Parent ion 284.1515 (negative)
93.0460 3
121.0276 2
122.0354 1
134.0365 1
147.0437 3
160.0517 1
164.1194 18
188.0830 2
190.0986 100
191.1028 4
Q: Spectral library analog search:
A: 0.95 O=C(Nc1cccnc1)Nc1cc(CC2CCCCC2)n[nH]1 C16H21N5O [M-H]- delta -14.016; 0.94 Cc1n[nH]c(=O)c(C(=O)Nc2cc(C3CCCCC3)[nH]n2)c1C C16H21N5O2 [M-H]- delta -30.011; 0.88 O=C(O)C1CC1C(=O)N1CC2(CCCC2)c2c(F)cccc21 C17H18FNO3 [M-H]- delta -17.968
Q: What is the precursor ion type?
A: [M-H]-
Q: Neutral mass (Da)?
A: 285.1590
Q: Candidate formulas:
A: C15H19N5O (-0.6 ppm), C14H23NO5 (+4.0 ppm), C12H25F2NO2S (+4.8 ppm), C14H24ClN3O (-7.1 ppm); 14 CHNOPSFCl formulas within 10 ppm
Q: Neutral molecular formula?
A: C15H19N5O
Q: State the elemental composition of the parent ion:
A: C15H18N5O-
Q: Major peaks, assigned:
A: 190.0986 C10H12N3O-; 164.1194 C9H14N3-
Q: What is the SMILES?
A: O=C(Nc1cccnc1)Nc1cc(C2CCCCC2)[nH]n1
Q: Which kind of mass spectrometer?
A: Bruker timsTOF Pro 2
Q: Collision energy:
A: 20/40/60 eV combined
Q: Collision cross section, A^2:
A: 175.6
